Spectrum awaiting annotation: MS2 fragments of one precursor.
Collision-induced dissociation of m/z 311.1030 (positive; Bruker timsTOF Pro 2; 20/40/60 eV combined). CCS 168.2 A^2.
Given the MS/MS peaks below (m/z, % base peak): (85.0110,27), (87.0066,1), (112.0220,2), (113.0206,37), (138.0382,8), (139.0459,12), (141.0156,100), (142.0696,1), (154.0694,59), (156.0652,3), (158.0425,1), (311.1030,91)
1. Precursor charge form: [M+H]+
2. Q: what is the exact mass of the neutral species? 310.0951
3. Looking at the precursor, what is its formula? C15H17F2N2OS+
4. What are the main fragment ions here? 141.0156 C7H3F2O+; 113.0206 C6H3F2+
5. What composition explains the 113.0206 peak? C6H3F2+
6. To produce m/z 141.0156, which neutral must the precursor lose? C8H14N2S
7. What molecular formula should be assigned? C15H16F2N2OS
8. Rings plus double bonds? 8
9. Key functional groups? amide, benzene ring, thiazole, aryl fluoride
10. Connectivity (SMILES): CC(C)c1nc(CCNC(=O)c2ccc(F)cc2F)cs1
